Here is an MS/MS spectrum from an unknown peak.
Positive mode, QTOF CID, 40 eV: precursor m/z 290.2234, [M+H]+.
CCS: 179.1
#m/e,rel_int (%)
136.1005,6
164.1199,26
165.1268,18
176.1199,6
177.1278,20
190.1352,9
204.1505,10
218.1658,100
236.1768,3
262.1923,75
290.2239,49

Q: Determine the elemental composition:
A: C17H27N3O
Q: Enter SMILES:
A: CCc1cc(N2CCC(OC3CCC3)CC2)nc(CC)n1
Q: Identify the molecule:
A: 4-(4-cyclobutoxypiperidin-1-yl)-2,6-diethylpyrimidine
